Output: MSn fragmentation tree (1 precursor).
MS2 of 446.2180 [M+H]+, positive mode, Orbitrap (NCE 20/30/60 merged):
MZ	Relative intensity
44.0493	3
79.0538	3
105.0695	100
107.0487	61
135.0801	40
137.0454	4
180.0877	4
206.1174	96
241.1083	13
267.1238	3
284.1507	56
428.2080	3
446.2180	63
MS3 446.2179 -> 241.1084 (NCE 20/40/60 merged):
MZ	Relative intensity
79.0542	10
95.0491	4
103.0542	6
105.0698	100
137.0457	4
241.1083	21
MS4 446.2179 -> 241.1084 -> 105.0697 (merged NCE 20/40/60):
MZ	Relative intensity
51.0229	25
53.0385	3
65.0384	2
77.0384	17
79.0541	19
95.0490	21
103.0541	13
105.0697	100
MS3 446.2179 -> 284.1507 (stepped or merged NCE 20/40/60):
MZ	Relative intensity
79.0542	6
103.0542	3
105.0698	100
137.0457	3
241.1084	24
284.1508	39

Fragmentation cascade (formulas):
C25H28N5O3+ -(C12H15NO2)-> C13H13N4O+ -(C5H4N4O)-> C8H9+
C25H28N5O3+ -(C10H10O2)-> C15H18N5O+
formula: C25H27N5O3
smiles: CCOc1ccc(CC(=O)NCCn2ncc3c(=O)n(Cc4ccccc4C)cnc32)cc1
